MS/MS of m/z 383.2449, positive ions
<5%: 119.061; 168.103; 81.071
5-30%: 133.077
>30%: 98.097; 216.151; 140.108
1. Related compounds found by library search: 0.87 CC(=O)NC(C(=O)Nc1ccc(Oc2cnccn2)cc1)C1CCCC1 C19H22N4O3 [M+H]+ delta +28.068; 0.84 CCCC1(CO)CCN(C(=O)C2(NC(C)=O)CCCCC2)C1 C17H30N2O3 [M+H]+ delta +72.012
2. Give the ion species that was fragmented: [M+H]+
3. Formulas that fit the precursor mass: C22H30N4O2 (+2.0 ppm), C12H31FN10OS (-2.8 ppm), C18H36ClFN2O3 (-5.8 ppm), C20H29F3N4 (+8.4 ppm); 43 CHNOPSFCl formulas within 10 ppm
4. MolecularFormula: C22H30N4O2
5. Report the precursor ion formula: C22H31N4O2+
6. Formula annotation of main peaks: 216.151 C13H18N3+; 140.108 C8H14NO+; 98.097 C6H12N+
7. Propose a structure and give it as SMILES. CC(=O)NC1(C(=O)N2CCCC(Cn3cnc4ccccc43)C2)CCCCC1
8. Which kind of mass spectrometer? Bruker timsTOF Pro 2
9. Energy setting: 40 eV
10. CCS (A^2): 191.4
